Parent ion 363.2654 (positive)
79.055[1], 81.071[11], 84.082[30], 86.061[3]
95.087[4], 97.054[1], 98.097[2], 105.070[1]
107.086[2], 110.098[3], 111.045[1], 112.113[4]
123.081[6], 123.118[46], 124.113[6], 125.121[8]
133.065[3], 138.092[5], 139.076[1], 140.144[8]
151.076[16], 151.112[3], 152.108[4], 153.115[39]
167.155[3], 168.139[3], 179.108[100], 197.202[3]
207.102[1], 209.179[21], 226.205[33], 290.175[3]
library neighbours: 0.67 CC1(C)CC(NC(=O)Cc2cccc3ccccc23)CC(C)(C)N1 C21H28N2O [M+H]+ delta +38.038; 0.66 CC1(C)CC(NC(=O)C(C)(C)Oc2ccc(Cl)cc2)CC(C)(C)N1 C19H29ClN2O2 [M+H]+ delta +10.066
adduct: [M+H]+
formula: C21H34N2O3
precursor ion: C21H35N2O3+
fragments: 226.205 C13H26N2O+; 209.179 C13H23NO+; 179.108 C11H15O2+; 153.115 C9H15NO+; 151.076 C9H11O2+; 123.118 C9H15+; 84.082 C5H10N+; 81.071 C6H9+
diagnostic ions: 84.082 = tetrahydropyridinium (piperidine type)
rdbe: 6
smiles: CCOc1ccc(OC(C)(C)C(=O)NC2CC(C)(C)NC(C)(C)C2)cc1
instrument: Bruker timsTOF Pro 2
collision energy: 40 eV
ccs: 198.0
